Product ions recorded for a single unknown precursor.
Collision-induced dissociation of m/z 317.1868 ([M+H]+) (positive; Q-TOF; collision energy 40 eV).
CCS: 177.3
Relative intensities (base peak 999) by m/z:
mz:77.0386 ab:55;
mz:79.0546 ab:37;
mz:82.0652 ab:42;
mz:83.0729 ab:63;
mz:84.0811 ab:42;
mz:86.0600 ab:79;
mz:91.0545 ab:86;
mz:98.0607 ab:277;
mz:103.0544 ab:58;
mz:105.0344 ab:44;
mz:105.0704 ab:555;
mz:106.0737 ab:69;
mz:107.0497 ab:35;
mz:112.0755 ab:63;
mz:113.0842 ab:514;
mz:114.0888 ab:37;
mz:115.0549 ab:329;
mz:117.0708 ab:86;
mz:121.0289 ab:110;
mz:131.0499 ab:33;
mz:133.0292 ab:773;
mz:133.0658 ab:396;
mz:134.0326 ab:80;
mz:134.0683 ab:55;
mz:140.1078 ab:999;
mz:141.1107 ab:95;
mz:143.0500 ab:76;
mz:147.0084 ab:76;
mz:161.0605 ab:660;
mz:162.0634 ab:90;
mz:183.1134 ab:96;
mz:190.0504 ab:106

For [M+H]+ the neutral molecule weighs 317.1868 - 1.0073 = 316.1795.
Formula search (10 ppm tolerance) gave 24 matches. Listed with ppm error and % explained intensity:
C18H24N2O3 +2.6 ppm, 91%
C13H25ClN6O +5.3 ppm, 71%
C12H25N6O2P +5.9 ppm, 61%
Going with C18H24N2O3 here - most fragments fit it, +2.6 ppm off, RDBE 8.
Fragments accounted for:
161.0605 C10H9O2+, loss of C8H16N2O
140.1078 C8H14NO+, loss of C10H11NO2
133.0292 C8H5O2+, loss of C10H20N2O
113.0842 C6H11NO+, loss of C12H14NO2
105.0704 C8H9+, loss of C10H16N2O3
Bond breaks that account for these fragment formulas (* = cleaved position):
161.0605 *C(=O)c1ccccc1OCC=C
140.1078 *C1CC(N2CCOCC2)C1
133.0292 *COc1ccccc1C(*)=O
The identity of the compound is C=CCOc1ccccc1C(=O)NC1CC(N2CCOCC2)C1, formula C18H24N2O3.
